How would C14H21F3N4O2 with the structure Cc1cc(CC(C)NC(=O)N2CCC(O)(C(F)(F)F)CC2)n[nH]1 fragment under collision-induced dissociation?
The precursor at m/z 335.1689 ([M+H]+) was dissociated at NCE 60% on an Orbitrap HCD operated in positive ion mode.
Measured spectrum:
masses = { 56.0493,72.0441,83.0601,95.0601,113.0707,115.0352,123.0915,132.0618,152.0681,166.0976,170.0788 };
heights = { 2,3,3,41,9,3,100,11,19,3,22 };
ann = ["C3H6N+","C3H6NO+","C4H7N2+","C5H7N2+","C5H9N2O+","C6H5F2+","C7H11N2+","C6H8F2N+","C6H9F3N+","C8H12N3O+","C6H11F3NO+"]
